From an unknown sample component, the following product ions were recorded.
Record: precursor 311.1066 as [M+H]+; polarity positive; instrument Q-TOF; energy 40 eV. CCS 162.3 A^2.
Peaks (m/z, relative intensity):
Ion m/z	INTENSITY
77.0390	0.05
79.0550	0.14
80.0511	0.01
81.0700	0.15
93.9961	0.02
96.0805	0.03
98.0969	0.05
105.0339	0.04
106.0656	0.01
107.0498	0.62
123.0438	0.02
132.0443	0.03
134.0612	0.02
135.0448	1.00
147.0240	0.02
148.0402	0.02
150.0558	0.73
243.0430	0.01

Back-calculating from [M+H]+, 311.1066 - 1.0073 yields a neutral mass of 310.0993 Da.
Of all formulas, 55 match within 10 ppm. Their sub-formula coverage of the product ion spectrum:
C13H16FN4O2P -0.5 ppm, 100%
C12H12F2N6O2 +1.1 ppm, 100%
C14H18N2O4S +1.9 ppm, 99%
C7H13ClF2N10 +3.9 ppm, 100%
Explained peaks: C14H18N2O4S ties C12H12F2N6O2. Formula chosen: C14H18N2O4S (+1.9 ppm, RDBE 7).
Sub-formulas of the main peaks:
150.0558 C8H8NO2+, loss of C6H11NO2S
135.0448 C8H7O2+, loss of C6H12N2O2S
107.0498 C7H7O+, loss of C7H12N2O3S
98.0969 C6H12N+, loss of C8H7NO4S
81.0700 C6H9+, loss of C8H10N2O4S
79.0550 C6H7+, loss of C8H12N2O4S
77.0390 C6H5+, loss of C8H14N2O4S; phenyl
Give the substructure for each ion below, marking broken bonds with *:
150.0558 *NCc1ccc(C(=O)O)cc1
135.0448 *Cc1ccc(C(=O)O)cc1
107.0498 *C(=O)c1ccc(*)cc1
98.0969 *N1CC2CCC1C2
Answer: 4-[({2-azabicyclo[2.2.1]heptane-2-sulfonyl}amino)methyl]benzoic acid; C14H18N2O4S; O=C(O)c1ccc(CNS(=O)(=O)N2CC3CCC2C3)cc1
